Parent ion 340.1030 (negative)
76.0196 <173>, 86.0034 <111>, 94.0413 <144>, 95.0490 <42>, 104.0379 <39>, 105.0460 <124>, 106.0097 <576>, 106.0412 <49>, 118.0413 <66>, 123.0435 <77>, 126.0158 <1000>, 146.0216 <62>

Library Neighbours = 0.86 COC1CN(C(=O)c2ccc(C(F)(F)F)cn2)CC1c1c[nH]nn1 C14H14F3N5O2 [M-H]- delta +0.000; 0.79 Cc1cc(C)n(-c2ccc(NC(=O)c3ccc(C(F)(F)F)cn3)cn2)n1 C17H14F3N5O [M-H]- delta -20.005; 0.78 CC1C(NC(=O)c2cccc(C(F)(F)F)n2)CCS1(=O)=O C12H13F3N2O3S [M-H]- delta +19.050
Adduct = [M-H]-
Formula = C14H14F3N5O2
Precursor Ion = C14H13F3N5O2-
Smiles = COC1CN(C(=O)c2cccc(C(F)(F)F)n2)CC1c1c[nH]nn1
Instrument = Bruker timsTOF Pro 2
Collision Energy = 60 eV
Ccs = 175.5
